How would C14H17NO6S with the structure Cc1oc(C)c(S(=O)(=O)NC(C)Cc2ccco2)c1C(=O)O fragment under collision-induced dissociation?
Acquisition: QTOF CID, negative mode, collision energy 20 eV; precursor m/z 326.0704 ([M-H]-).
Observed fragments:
{"mzs": [282.081, 200.039, 188.039, 326.070, 174.023],
 "intensities": [100, 32, 19, 10, 4],
 "ann": ["C13H16NO4S-", "C8H10NO3S-", "C7H10NO3S-", "C14H16NO6S-", "C6H8NO3S-"]}
Collision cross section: 246.8
